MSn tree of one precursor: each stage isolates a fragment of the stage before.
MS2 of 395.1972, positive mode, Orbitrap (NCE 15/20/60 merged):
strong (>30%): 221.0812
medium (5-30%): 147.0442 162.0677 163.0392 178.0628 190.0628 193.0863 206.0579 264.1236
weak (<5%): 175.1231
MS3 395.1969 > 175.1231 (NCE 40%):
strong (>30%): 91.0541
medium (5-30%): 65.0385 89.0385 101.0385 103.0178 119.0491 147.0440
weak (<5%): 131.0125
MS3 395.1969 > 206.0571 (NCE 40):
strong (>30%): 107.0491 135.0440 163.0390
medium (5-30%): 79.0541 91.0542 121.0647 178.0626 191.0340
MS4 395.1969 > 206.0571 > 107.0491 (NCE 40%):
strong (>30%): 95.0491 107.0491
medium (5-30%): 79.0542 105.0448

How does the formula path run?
C23H27N2O4+ -(C12H12O4)-> C11H15N2+
C23H27N2O4+ -(C12H17N2)-> C11H10O4+ -(C4H3O3)-> C7H7O+
1. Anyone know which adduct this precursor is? [M+H]+
2. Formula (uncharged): C23H26N2O4
3. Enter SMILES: COc1cc(C=CC(=O)NCCn2c(C)cc3ccccc32)cc(OC)c1OC
4. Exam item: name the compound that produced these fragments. TG4-155
